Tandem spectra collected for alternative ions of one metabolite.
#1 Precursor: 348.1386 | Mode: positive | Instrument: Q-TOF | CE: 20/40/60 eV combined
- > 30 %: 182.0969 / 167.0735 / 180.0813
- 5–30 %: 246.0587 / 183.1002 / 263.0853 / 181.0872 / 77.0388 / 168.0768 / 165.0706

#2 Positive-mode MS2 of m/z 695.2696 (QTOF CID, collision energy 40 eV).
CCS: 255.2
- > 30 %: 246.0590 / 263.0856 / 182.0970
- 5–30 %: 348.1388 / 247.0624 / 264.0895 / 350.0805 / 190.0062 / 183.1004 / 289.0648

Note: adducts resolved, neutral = 347.1313 from 348.1386 as [M+H]+, 347.1312 from 695.2696 as [2M+H]+.
Formula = C17H21N3O3S
Fragments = from the [M+H]+ precursor, 263.0853 C13H15N2O2S+; 246.0587 C13H12NO2S+; 77.0388 C6H5+
Smiles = CCCNC(=O)NCc1ccccc1NS(=O)(=O)c1ccccc1
